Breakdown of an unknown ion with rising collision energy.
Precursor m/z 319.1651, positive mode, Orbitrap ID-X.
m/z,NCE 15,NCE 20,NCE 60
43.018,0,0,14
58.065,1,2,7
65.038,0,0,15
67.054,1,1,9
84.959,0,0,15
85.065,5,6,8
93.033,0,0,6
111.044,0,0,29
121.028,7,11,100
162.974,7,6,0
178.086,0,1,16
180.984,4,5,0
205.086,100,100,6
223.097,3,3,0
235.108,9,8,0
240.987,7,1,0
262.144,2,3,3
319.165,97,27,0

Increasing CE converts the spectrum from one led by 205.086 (C12H13O3+) to one led by 121.028 (C7H5O2+).
{"adduct": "[M+H]+", "fragments": "205.086 C12H13O3+; 178.086 C10H12NO2+; 121.028 C7H5O2+; 65.038 C5H5+; 43.018 C2H3O+", "formula": "C17H22N2O4", "smiles": "CN1CCN(C(=O)c2cccc(OCC3CCCO3)c2)CC1=O"}
